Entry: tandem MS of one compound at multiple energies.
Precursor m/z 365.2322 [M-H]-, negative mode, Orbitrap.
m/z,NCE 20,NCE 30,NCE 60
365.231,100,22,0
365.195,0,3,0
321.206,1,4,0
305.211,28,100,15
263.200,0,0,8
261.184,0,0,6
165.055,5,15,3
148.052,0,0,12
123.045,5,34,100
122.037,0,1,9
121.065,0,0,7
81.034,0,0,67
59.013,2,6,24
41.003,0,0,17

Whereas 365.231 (C21H33O5-) is the most intense fragment under gentle conditions, 123.045 (C7H7O2-) prevails under harsh ones.
FRAGMENTS: 305.211 C19H29O3-; 165.055 C9H9O3-; 148.052 C9H8O2-; 123.045 C7H7O2-; 81.034 C5H5O-; 59.013 C2H3O2-; 41.003 C2HO-
FORMULA: C21H34O5
CLASS: Fatty Acyls / Fatty alcohols
SMILES: CC(=O)OC(CCCCCCCCCC(C)O)Cc1cc(O)cc(O)c1
